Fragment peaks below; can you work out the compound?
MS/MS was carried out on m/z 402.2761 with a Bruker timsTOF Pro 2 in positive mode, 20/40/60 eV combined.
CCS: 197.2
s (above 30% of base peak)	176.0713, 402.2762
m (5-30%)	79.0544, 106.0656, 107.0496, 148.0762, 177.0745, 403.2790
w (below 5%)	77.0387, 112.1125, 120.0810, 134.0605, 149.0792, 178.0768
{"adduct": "[M+H]+", "fragments": "176.0713 C10H10NO2+; 148.0762 C9H10NO+; 107.0496 C7H7O+; 106.0656 C7H8N+; 79.0544 C6H7+", "formula": "C23H35N3O3", "rdbe": "8", "smiles": "CC(=O)Nc1cc(C(=O)N2CCC(CCN3CC(C)OC(C)C3)CC2)ccc1C"}
